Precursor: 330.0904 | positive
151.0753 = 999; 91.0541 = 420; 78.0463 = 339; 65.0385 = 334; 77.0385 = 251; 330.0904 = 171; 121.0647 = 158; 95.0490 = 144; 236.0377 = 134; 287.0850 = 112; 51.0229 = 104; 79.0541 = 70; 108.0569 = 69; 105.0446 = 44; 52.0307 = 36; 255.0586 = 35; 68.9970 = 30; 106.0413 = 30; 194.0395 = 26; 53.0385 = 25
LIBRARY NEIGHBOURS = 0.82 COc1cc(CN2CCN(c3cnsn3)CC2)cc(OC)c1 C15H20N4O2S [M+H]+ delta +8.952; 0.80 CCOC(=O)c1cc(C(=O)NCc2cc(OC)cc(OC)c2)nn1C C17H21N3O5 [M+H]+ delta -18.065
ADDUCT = [M+H]+
CANDIDATE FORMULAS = C15H17ClFNO4 (+0.3 ppm), C16H15N3O3S (-0.9 ppm), C11H22Cl2N3O2P (+1.4 ppm), C18H16ClNO3 (+3.8 ppm); 37 CHNOPSFCl formulas within 5 ppm
FORMULA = C16H15N3O3S
FRAGMENTS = 151.0753 C9H11O2+; 91.0541 C7H7+; 78.0463 C6H6+
SMILES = COc1cc(CSc2nc(=O)n3ccccc3n2)cc(OC)c1
INSTRUMENT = Orbitrap ID-X, MSn scans merged into one pseudo-MS2
COLLISION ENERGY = stepped or merged NCE 20/30/40/60
